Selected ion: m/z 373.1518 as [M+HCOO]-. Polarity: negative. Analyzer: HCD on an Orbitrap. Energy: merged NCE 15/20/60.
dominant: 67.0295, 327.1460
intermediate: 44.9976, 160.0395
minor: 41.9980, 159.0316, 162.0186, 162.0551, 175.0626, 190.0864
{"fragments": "327.1460 C17H19N4O3-; 190.0864 C11H12NO2-; 67.0295 C3H3N2-", "formula": "C17H20N4O3", "rdbe": "10", "smiles": "COc1ccc(OC)c2c1cc(C(=O)NCCn1ccnc1)n2C"}
